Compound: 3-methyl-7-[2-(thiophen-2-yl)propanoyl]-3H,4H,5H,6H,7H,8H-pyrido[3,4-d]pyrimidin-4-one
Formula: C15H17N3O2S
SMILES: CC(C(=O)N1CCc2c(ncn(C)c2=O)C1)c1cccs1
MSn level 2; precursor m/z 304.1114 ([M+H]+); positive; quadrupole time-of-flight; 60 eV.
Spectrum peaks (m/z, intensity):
65.039 : 0.38
67.054 : 0.12
77.039 : 0.26
80.049 : 0.50 "C5H6N+"
92.050 : 0.38 "C6H6N+"
94.066 : 0.09 "C6H8N+"
107.062 : 0.08 "C6H7N2+"
108.045 : 0.15 "C6H6NO+"
111.027 : 1.00 "C6H7S+"
123.057 : 0.11 "C6H7N2O+"
137.071 : 0.12 "C7H9N2O+"
149.071 : 0.12 "C8H9N2O+"
